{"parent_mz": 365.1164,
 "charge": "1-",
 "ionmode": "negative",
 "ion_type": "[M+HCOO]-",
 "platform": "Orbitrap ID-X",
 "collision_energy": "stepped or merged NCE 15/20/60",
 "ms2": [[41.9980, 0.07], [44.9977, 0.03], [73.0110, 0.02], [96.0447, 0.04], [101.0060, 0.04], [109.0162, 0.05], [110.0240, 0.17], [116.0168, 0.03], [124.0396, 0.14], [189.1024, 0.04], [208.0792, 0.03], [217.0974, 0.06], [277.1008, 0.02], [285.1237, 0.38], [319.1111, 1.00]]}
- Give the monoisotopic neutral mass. 320.1195
- Formulas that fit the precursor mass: C18H21ClO3 (+0.9 ppm), C13H22Cl2N4O (+3.5 ppm), C16H20N2O3S (-4.0 ppm); 29 CHNOPSFCl formulas within 5 ppm
- Which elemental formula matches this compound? C16H20N2O3S
- Can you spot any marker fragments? 41.9980 = cyanate
- SMILES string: Cc1cc(C)c(NC(=O)CN2C(=O)CSC(C)C2=O)c(C)c1
